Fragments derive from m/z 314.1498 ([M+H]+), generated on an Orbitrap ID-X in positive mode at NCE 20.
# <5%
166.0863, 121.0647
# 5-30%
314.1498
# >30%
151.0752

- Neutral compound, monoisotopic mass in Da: 313.1426
- Formulas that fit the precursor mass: C17H19N3O3 (-0.4 ppm), C12H19F4N3O2 (+3.8 ppm), C14H20FN3O4 (-4.0 ppm), C10H16FN9O2 (+4.5 ppm); 17 CHNOPSFCl formulas within 5 ppm
- Give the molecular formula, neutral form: C17H19N3O3
- What's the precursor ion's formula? C17H20N3O3+
- Are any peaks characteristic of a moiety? 121.0647 = methoxybenzyl
- What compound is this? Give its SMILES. n1cnc(C2CC2)cc1C(=O)NCc1ccc(OC)cc1OC
- Molecule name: 6-Cyclopropyl-N-[(2,4-dimethoxyphenyl)methyl]pyrimidine-4-carboxamide
